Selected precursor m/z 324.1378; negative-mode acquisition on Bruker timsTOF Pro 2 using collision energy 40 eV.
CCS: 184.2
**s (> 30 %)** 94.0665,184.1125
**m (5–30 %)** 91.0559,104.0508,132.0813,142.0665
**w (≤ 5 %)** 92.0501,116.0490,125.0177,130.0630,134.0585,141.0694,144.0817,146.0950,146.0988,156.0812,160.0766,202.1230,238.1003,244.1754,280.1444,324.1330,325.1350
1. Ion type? [M-H]-
2. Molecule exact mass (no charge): 325.1445
3. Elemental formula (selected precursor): C17H23ClNO3-
4. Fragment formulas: 280.1444 C16H23ClNO-; 202.1230 C13H16NO-; 184.1125 C13H14N-; 142.0665 C10H8N-; 132.0813 C9H10N-; 104.0508 C7H6N-; 94.0665 C6H8N-; 91.0559 C7H7-
5. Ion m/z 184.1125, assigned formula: C13H14N-
6. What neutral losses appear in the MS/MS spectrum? CO2 (carbon dioxide) to 280.1444
7. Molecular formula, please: C17H24ClNO3
8. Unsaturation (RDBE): 6
9. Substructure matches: carboxylic acid, tertiary amine, benzene ring, aryl chloride
10. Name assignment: 4-chloro-3-[(4-propoxyazepan-1-yl)methyl]benzoic acid
11. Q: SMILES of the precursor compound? c1(Cl)ccc(C(=O)O)cc1CN1CCCC(OCCC)CC1
